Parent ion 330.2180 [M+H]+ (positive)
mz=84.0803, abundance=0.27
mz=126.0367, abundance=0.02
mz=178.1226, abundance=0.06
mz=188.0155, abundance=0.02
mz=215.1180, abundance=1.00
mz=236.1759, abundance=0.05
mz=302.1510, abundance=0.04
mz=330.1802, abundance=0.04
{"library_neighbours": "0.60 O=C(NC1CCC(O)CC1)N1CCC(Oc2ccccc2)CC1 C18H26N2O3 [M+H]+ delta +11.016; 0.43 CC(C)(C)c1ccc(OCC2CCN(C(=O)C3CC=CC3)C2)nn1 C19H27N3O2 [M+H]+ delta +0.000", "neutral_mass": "329.2103", "formula": "C19H27N3O2", "precursor_ion": "C19H28N3O2+", "smiles": "C1(C)CN(Cc2c(C)[nH]c3ccc(N(C)C)cc3c2=O)CC(C)O1", "instrument": "Orbitrap ID-X", "collision_energy": "NCE 30%"}
